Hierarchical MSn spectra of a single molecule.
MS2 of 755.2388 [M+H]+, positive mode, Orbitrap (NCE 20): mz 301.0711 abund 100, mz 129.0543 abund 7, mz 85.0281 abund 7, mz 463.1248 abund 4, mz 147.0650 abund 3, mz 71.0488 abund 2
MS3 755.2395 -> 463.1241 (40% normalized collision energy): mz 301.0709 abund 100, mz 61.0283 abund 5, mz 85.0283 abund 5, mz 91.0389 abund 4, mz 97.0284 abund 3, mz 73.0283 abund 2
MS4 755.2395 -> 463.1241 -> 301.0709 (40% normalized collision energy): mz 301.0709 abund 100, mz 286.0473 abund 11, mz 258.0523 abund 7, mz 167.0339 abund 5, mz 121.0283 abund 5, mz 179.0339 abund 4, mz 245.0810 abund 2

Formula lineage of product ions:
C34H43O19+ -(C12H20O8)-> C22H23O11+ -(C6H10O5)-> C16H13O6+
1. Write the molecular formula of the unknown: C34H42O19
2. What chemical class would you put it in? Flavonoid glycosides
3. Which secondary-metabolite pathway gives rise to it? Shikimates and Phenylpropanoids / Flavonoids
4. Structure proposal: COc1cc(O)c2c(=O)c(OC3OC(COC4OC(C)C(O)C(O)C4O)C(O)C(O)C3OC3OC(C)C(O)C(O)C3O)c(-c3ccc(O)cc3)oc2c1
5. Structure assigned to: Oxytroflavoside G
6. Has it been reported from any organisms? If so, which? Oxytropis falcata
